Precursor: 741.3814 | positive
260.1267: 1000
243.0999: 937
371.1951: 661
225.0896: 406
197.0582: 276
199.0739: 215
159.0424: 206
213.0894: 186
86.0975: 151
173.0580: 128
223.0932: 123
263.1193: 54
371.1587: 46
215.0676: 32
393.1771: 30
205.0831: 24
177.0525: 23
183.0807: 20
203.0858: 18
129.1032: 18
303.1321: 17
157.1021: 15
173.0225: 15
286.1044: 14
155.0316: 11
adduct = [2M+H]+
formula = C19H25F3N2O2
fragments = 263.1193 C14H16FN2O2+; 223.0932 C13H13F2O+; 86.0975 C5H12N+
smiles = CC(NC(=O)NCC1(c2cccc(C(F)(F)F)c2)CCOCC1)C1CC1
instrument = Bruker timsTOF Pro 2
collision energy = 60 eV
ccs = 266.6
